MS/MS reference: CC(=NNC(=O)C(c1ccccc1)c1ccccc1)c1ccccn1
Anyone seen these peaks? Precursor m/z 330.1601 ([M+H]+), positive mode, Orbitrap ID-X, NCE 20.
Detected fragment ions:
136.087 100 C7H10N3+
167.085 35 C13H11+
330.157 28
163.075 10
121.028 2
210.091 2 C14H12NO+
